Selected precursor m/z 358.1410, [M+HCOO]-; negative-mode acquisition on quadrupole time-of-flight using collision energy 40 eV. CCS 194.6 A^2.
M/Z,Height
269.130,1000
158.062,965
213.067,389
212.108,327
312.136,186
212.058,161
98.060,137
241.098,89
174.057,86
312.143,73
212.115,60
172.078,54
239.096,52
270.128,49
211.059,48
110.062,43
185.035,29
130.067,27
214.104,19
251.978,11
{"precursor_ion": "C18H20N3O5-", "fragments": "312.136 C17H18N3O3-, 269.130 C16H17N2O2-, 213.067 C12H9N2O2-, 158.062 C10H8NO-, 98.060 C5H8NO-", "neutral_losses": "CH2O2 (formic acid from the adduct) to 312.136", "formula": "C17H19N3O3", "rdbe": "10", "name": "(3S,4S)-4-methyl-1-(2-methyl-1-oxo-1,2-dihydroisoquinoline-4-carbonyl)pyrrolidine-3-carboxamide", "smiles": "CC1CN(C(=O)c2cn(C)c(=O)c3ccccc23)CC1C(N)=O"}
